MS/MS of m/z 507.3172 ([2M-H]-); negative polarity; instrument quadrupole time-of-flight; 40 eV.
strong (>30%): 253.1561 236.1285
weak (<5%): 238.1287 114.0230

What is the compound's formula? C13H22N2O3
Annotated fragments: 253.1561 C13H21N2O3-; 236.1285 C13H18NO3-
Elucidated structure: CC1CC2(CCCC2)CN1C(=O)CC(N)C(=O)O
